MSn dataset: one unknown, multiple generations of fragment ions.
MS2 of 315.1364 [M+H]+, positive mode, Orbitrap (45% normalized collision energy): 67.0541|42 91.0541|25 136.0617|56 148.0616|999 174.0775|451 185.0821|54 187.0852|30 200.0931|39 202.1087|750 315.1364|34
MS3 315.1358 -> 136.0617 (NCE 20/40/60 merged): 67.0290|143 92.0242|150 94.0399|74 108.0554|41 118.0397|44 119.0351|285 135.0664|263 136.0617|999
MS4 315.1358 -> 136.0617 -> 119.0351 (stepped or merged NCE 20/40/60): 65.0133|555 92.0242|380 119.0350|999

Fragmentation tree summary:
C15H16FN6O+ -(C10H10FNO)-> C5H6N5+ -(H3N)-> C5H3N4+
- MolecularFormula: C15H15FN6O
- Predicted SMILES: Fc1ccc(OCC2CCN(c3ncnc4nc[nH]c34)C2)nc1
